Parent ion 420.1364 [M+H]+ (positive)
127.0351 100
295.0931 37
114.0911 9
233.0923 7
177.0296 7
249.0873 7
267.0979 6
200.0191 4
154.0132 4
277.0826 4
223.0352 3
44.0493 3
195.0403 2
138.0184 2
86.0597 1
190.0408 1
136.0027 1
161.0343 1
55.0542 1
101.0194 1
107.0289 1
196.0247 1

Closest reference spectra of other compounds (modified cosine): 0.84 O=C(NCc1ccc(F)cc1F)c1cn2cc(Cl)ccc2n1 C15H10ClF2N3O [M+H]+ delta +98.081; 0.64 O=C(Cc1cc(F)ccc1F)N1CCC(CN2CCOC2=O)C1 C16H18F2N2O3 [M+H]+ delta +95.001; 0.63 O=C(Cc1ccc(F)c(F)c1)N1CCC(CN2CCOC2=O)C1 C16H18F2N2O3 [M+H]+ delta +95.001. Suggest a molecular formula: C20H19F2N3O5. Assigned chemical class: Pyridines and derivatives / Pyridinecarboxylic acids and derivatives. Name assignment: Dolutegravir. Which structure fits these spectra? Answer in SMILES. CC1CCOC2Cn3cc(C(=O)NCc4ccc(F)cc4F)c(=O)c(O)c3C(=O)N12. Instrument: Orbitrap ID-X. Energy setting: 60% (normalized).
